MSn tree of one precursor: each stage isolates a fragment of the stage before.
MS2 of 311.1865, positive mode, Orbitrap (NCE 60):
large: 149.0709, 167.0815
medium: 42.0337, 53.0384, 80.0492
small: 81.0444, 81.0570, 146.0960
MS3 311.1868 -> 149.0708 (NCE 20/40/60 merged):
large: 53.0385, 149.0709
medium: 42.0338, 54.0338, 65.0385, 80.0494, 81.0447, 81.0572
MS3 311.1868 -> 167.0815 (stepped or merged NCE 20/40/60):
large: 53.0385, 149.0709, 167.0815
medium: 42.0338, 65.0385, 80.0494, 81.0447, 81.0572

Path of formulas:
C18H23N4O+ -(C10H14N2)-> C8H9N2O+
Adduct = [M+H]+
Formula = C18H22N4O
Smiles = Cn1nc(C(=O)N2CCC(c3ccccn3)CC2)cc1C1CC1
